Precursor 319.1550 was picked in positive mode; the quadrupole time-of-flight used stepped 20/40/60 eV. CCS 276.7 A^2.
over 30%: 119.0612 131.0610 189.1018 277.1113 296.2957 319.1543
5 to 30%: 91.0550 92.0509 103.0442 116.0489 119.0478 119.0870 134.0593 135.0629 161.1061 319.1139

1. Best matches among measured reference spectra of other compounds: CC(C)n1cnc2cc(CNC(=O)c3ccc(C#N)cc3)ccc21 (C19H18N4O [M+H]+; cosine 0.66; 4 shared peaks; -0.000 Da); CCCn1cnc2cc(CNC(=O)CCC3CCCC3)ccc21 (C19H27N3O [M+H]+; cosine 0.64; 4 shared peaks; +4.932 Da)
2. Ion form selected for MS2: [M+H]+
3. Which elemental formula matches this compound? C19H18N4O
4. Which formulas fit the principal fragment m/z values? 277.1113 C16H13N4O+; 189.1018 C11H13N2O+; 131.0610 C8H7N2+; 119.0870 C9H11+; 119.0612 C7H7N2+
5. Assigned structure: c1cc(NCc2nc(-c3ccc(C(C)C)cc3)no2)ccc1C#N
